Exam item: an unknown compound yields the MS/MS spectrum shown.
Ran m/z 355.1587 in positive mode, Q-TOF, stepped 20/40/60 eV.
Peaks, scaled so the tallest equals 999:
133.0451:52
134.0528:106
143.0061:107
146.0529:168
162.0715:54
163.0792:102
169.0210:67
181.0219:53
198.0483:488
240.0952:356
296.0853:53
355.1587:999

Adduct [M+H]+ -> M = 355.1587 - 1.0073 = 354.1514 Da
63 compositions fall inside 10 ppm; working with C18H24ClFN2O2 (+1.1 ppm; RDBE 7).
Breaking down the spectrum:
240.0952 C13H16ClFN+, loss of C5H9NO2
198.0483 C10H10ClFN+, loss of C8H15NO2
146.0529 C10H7F+, loss of C8H18ClN2O2
143.0061 C7H5ClF+, loss of C11H20N2O2
134.0528 C9H7F+, loss of C9H18ClN2O2
Candidate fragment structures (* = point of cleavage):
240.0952 *C1CCN(C(C)C)C1c1ccc(Cl)c(F)c1
143.0061 *C(*)c1ccc(Cl)c(F)c1
Solution: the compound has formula C18H24ClFN2O2 and SMILES CC(C)N1CCC(NC(C(=O)O)C2CC2)C1c1ccc(Cl)c(F)c1.
This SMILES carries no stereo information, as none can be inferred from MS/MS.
